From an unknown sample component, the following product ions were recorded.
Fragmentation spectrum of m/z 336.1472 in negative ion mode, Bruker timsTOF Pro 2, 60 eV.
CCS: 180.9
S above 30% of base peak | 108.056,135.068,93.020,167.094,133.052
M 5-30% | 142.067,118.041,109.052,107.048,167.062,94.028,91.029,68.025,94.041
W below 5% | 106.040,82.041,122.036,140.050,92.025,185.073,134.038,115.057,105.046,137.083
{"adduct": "[M-H]-", "neutral_mass": "337.1539", "precursor_ion": "C18H18N5O2-", "fragments": "167.094 C7H11N4O-, 135.068 C6H7N4-, 133.052 C6H5N4-, 108.056 C5H6N3-, 93.020 C3HN4-", "formula": "C18H19N5O2", "rdbe": "12", "groups": "amide; methoxy; benzene ring; pyrrolidine", "smiles": "COC1CC(c2ncn[nH]2)N(C(=O)c2ccc(-c3ccccc3)[nH]2)C1", "name": "5-[(2S,4R)-4-methoxy-1-(5-phenyl-1H-pyrrole-2-carbonyl)pyrrolidin-2-yl]-1H-1,2,4-triazole"}
